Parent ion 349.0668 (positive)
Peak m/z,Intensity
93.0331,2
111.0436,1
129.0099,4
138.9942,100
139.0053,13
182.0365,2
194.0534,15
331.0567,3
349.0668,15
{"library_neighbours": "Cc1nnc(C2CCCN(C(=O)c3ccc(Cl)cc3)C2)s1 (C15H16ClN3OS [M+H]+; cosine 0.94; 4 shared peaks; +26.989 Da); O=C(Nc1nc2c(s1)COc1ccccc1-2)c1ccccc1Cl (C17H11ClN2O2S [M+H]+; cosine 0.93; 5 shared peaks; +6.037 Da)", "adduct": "[M+H]+", "formula": "C13H12ClF3N4O2", "fragments": "331.0567 C13H11ClF3N4O+; 194.0534 C6H7F3N3O+; 138.9942 C7H4ClO+", "smiles": "Cn1c(C(F)(F)F)nn(CCNC(=O)c2ccccc2Cl)c1=O", "instrument": "Orbitrap ID-X", "collision_energy": "stepped or merged NCE 20/30/60"}
